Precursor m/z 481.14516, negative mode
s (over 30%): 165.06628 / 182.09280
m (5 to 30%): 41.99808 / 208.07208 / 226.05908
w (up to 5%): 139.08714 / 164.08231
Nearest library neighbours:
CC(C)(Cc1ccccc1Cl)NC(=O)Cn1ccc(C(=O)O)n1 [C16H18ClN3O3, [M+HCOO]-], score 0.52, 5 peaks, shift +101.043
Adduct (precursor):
[M+HCOO]-
What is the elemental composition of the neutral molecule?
C19H19F3N6O3
Best-matching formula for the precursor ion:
C20H20F3N6O5-
Top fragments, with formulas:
208.07208 C9H10N3O3-; 182.09280 C8H12N3O2-; 165.06628 C8H9N2O2-; 164.08231 C8H10N3O-; 41.99808 CNO-
Characteristic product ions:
41.99808 = cyanate
What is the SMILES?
O=C(NCC1CCCC12NC(=O)NC2=O)Nc1ccn(-c2cccc(C(F)(F)F)c2)n1
Instrument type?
Orbitrap ID-X
Which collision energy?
NCE 60
